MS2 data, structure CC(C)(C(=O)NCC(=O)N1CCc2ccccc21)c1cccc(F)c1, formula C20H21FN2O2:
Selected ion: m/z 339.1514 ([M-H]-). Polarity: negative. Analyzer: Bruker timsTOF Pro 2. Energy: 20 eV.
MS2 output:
# m/z,Intensität
118.065,71
137.076,119
201.066,37
220.078,1000
339.152,304
